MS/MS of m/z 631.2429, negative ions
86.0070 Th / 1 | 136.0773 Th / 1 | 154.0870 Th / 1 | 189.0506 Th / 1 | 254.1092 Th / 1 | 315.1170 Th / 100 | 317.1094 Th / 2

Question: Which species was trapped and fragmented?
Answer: [2M-H]-
Question: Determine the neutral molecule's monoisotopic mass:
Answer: 316.1245
Question: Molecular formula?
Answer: C17H20N2O2S
Question: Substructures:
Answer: carboxylic acid, secondary amine, benzene ring, thiazole
Question: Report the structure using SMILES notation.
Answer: O=C(O)C1CCCCC1NCc1csc(-c2ccccc2)n1
Question: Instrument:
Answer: Bruker timsTOF Pro 2
Question: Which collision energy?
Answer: 20/40/60 eV combined
Question: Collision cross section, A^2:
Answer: 251.9
